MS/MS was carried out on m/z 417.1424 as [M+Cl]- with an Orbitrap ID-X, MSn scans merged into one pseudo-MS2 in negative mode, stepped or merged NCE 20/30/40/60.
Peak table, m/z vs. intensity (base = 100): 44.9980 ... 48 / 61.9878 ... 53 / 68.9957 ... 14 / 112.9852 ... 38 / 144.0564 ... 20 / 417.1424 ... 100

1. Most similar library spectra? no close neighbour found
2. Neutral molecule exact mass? 382.1729
3. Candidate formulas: C17H21F3N6O (+0.3 ppm), C12H27FN8OS2 (-0.9 ppm), C30H22 (+2.2 ppm), C18H26N2O7 (-2.6 ppm), C19H30N2O2S2 (-4.9 ppm); 43 CHNOPSFCl formulas within 5 ppm
4. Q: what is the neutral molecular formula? C17H21F3N6O
5. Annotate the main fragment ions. 144.0564 C8H6N3-, 68.9957 CF3-
6. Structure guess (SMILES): O=C(NCc1ccnc(-n2ccnc2)c1)NCC1CCN(CC(F)(F)F)C1
